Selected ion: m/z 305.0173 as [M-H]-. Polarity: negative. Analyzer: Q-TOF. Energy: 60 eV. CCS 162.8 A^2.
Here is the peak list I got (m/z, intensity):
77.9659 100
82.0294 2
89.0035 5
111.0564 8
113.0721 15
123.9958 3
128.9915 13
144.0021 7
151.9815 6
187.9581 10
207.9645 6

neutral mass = 306.0241
precursor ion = C11H11ClFN2O3S-
fragments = 187.9581 C6H3ClNO2S-, 128.9915 C6H3ClF-, 113.0721 C5H9N2O-, 111.0564 C5H7N2O-, 77.9659 NO2S-
formula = C11H12ClFN2O3S
rdbe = 6
groups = lactam; sulfonamide; benzene ring; aryl fluoride; aryl chloride
smiles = O=C1CCC(NS(=O)(=O)c2cc(Cl)ccc2F)CN1
name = 5-chloro-2-fluoro-N-(6-oxopiperidin-3-yl)benzene-1-sulfonamide
